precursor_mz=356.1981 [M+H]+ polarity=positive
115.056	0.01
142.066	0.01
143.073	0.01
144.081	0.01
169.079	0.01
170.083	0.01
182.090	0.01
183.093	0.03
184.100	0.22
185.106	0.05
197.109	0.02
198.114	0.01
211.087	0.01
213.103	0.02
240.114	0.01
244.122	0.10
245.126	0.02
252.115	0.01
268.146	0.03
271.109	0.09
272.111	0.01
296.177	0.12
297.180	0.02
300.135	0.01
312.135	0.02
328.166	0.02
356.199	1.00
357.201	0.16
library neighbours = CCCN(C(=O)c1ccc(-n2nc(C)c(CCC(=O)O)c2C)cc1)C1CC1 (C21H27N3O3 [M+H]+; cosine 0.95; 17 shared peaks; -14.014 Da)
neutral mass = 355.1896
formula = C20H25N3O3
groups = carboxylic acid; amide; benzene ring; pyrazole
smiles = CCN(C(=O)c1ccc(-n2nc(C)c(CCC(=O)O)c2C)cc1)C1CC1
instrument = Bruker timsTOF Pro 2
collision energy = stepped 20/40/60 eV
ccs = 195.8
